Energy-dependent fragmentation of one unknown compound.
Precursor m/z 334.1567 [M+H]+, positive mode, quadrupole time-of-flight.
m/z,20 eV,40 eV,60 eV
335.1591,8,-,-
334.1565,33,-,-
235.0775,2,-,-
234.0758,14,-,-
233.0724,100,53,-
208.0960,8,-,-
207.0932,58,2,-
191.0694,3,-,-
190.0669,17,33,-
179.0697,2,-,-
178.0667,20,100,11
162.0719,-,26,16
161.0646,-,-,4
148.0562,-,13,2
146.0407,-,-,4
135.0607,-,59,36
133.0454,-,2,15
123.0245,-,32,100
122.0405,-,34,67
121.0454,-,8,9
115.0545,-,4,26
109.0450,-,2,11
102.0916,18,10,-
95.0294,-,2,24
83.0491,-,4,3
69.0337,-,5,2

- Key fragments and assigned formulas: 233.0724 C12H10FN2O2+; 207.0932 C11H12FN2O+; 190.0669 C11H9FNO+; 178.0667 C10H9FNO+; 162.0719 C10H9FN+; 148.0562 C9H7FN+; 109.0450 C7H6F+; 102.0916 C5H12NO+
- Which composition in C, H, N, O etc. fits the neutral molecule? C17H20FN3O3
- Give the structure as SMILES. o1cc(CCNC(=O)NCC2CCOC2)nc1-c1ccc(F)cc1
